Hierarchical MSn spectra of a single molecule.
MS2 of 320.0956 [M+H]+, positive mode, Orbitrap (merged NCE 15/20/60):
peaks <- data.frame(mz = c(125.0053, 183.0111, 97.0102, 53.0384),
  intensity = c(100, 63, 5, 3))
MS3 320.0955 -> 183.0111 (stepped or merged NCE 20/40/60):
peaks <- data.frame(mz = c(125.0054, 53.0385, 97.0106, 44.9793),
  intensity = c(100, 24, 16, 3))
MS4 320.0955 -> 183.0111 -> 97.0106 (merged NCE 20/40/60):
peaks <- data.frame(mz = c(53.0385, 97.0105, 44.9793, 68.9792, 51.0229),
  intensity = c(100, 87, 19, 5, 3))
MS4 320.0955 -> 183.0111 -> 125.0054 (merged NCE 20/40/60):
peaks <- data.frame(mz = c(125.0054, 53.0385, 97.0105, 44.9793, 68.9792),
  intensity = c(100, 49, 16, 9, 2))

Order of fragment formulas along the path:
C16H18NO4S+ -(C8H11NO)-> C8H7O3S+ -(C3H2O3)-> C5H5S+
C16H18NO4S+ -(C8H11NO)-> C8H7O3S+ -(C2H2O2)-> C6H5OS+
Formula	C16H17NO4S
Smiles	COc1ccc(C)cc1NC(=O)COC(=O)c1sccc1C
